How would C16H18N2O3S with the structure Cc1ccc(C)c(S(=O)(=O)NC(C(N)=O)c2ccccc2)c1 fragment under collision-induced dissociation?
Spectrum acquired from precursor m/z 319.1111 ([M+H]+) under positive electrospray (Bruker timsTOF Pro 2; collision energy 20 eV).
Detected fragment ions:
strong (>30%): 106.0655 134.0603 274.0897
medium (5-30%): 105.0699 169.0326
weak (<5%): 276.0850
Collision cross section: 170.8
